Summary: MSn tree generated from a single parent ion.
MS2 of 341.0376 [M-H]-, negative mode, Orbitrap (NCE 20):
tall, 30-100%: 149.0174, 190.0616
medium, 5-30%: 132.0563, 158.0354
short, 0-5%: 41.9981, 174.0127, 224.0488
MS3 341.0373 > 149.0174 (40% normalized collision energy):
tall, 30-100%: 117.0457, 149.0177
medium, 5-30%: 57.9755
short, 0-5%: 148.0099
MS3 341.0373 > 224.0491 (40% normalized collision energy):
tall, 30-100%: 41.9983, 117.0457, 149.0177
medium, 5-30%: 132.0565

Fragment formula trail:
C12H13N4O4S2- -(C5H8N2O4S)-> C7H5N2S-
C12H13N4O4S2- -(C3H3NO2S)-> C9H10N3O2S-
So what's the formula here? C12H14N4O4S2. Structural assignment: COC(=O)N=C(S)Nc1ccccc1NC(S)=NC(=O)OC.
